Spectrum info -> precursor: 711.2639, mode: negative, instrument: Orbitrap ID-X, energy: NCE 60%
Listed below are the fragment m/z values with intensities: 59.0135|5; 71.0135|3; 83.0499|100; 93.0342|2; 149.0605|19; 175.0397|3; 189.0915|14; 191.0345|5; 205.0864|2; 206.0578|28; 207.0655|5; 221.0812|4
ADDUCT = [M+HCOO]-
PRECURSOR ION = C37H43O14-
DIAGNOSTIC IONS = 59.0135 = acetate or sugar cross-ring ion
FORMULA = C36H42O12
RDBE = 16
GROUPS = ester; ketone; phenol; alcohol; methoxy; glycoside; benzene ring
SMILES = COc1ccc(C=CC(=O)OCC2OC(OC(CCc3ccc(O)cc3)CC(=O)CCc3ccc(O)cc3)C(O)C(O)C2O)cc1OC
